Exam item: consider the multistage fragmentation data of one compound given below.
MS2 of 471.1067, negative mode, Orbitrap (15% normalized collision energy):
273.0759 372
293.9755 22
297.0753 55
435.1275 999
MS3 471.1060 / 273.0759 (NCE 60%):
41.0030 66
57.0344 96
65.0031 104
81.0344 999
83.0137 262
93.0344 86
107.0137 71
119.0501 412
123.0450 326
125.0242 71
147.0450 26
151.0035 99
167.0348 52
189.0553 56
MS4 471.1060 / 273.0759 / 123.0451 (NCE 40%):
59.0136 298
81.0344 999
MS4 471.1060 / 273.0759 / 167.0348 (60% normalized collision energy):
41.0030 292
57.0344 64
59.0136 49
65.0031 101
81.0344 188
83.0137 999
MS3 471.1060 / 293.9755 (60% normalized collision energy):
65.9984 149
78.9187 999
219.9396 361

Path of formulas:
C21H24ClO10-, minus C6H11ClO5 gives C15H13O5-, minus C8H6O3 gives C7H7O2-
C21H24ClO10-, minus C6H11ClO5 gives C15H13O5-, minus C7H6O gives C8H7O4-
Adduct: [M+Cl]-
Formula: C21H24O10
Class: Phenylpropanoids and polyketides > Flavonoids > Flavonoid glycosides
Np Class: Shikimates and Phenylpropanoids; Flavonoids
Smiles: O=C(CCc1ccc(O)cc1)c1c(O)cc(OC2OC(CO)C(O)C(O)C2O)cc1O
Name: Trilobatin
Reported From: Lithocarpus polystachyus, Lithocarpus litseifolius, Lithocarpus pachyphyllus and others
